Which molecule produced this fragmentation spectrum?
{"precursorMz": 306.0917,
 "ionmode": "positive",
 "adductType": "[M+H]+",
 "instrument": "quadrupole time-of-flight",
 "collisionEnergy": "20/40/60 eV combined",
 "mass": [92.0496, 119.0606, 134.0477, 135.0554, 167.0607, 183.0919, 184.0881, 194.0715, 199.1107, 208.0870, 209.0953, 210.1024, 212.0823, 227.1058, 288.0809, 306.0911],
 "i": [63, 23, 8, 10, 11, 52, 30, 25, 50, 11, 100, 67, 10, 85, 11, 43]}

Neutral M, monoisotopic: 305.0834. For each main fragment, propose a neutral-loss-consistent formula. 227.1058 C13H13N3O+; 210.1024 C13H12N3+; 209.0953 C13H11N3+; 194.0715 C12H8N3+; 184.0881 C11H10N3+; 183.0919 C12H11N2+; 119.0606 C7H7N2+; 92.0496 C6H6N+. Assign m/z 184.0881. C11H10N3+. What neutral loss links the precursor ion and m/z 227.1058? CH3O2S. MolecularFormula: C14H15N3O3S. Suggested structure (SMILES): O=S(C)(=O)Nc1ccccc1NC(=O)c1cccc(C)n1.
